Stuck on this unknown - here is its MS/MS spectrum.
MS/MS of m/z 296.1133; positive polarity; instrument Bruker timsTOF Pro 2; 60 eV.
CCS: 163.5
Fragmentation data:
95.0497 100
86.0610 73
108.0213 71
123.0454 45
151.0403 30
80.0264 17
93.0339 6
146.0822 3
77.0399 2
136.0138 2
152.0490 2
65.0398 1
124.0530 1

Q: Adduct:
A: [M+H]+
Q: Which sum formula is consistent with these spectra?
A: C14H17NO6
Q: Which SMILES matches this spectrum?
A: C(C(=O)O)C1COCCN1C(=O)c1cc(OC)ccc1O
